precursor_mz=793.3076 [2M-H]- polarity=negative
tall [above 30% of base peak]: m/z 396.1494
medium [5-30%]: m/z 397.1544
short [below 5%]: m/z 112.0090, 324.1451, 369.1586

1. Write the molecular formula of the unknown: C20H23N5O2S
2. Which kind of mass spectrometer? Bruker timsTOF Pro 2
3. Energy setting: 60 eV
4. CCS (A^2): 282.4
